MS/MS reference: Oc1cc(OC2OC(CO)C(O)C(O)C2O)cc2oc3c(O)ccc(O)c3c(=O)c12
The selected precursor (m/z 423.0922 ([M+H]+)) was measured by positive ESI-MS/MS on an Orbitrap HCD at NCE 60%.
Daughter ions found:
{"peaks": [[69.0332, 8, "C4H5O+"], [85.0281, 20, "C4H5O2+"], [97.0281, 6, "C5H5O2+"], [137.0596, 6], [187.0392, 29], [215.0342, 11, "C12H7O4+"], [243.0295, 11, "C13H7O5+"], [261.0398, 100, "C13H9O6+"]]}
